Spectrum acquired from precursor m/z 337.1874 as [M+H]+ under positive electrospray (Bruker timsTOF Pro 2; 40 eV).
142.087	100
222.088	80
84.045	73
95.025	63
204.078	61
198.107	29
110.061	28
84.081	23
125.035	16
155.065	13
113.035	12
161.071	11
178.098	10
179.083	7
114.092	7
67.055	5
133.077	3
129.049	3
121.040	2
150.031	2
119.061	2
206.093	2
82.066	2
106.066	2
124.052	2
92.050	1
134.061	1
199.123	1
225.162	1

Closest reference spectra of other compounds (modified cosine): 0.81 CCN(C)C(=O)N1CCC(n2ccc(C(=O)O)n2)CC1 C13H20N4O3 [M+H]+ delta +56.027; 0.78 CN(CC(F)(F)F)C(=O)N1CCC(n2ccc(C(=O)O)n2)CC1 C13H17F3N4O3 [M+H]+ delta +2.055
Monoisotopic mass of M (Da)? 336.1798
Formula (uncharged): C16H24N4O4
Formula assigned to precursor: C16H25N4O4+
Top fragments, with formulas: 222.088 C10H12N3O3+, 204.078 C10H10N3O2+, 142.087 C7H12NO2+, 125.035 C5H5N2O2+, 110.061 C6H8NO+, 95.025 C4H3N2O+, 84.081 C5H10N+, 84.045 C4H6NO+
Name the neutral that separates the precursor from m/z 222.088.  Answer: C6H13NO
Which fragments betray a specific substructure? 84.081 = tetrahydropyridinium (piperidine type)
Structural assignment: CC1CN(C(=O)N2CCC(n3ccc(C(=O)O)n3)CC2)CC(C)O1
